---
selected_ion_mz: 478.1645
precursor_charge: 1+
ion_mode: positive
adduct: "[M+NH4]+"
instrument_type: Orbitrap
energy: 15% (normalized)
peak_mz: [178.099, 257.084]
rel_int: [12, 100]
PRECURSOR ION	C22H28N3O7S+
FRAGMENTS	257.084 C12H17O4S+; 178.099 C11H14O2+
FORMULA	C22H24N2O7S
GROUPS	amide, imide, sulfone, methoxy, benzene ring
NAME	Apremilast
SMILES	CCOc1cc(C(CS(C)(=O)=O)N2C(=O)c3cccc(NC(C)=O)c3C2=O)ccc1OC
